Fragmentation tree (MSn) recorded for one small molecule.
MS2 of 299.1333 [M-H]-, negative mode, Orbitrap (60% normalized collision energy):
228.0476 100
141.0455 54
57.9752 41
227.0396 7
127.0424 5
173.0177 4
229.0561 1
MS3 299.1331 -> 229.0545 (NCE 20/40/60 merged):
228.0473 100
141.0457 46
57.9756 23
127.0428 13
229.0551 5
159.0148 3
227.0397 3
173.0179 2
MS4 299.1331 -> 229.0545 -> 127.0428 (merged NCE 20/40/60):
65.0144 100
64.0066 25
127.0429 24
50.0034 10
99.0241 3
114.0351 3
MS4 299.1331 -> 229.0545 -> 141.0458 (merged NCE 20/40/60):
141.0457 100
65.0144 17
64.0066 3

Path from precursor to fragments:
C16H19N4S- -(C5H10)-> C11H9N4S-
Q: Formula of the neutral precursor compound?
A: C16H20N4S
Q: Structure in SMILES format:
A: Cn1c(SCCC(C)C)nnc1-c1c[nH]c2ccccc12
